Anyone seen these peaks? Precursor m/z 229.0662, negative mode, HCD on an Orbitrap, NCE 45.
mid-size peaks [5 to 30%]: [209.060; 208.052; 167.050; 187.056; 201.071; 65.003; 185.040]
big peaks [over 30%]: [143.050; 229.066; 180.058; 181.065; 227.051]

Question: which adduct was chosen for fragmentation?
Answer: [M-H]-
Question: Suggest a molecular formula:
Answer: C14H11FO2
Question: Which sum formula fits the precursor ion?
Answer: C14H10FO2-
Question: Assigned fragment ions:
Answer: 209.060 C14H9O2-, 201.071 C13H10FO-, 181.065 C13H9O-
Question: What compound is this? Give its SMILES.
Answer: Oc1ccc(C=Cc2cc(O)cc(F)c2)cc1
